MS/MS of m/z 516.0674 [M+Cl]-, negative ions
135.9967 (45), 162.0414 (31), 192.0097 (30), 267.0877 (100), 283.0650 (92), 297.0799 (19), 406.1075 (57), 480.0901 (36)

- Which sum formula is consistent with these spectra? C23H20ClN5O3S
- In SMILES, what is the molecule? COc1ccc(NC(=O)CSc2nc3nccnc3c(=O)n2Cc2ccc(C)cc2)cc1Cl
- Which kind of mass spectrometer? Orbitrap ID-X
- CE: NCE 15/20/60 merged
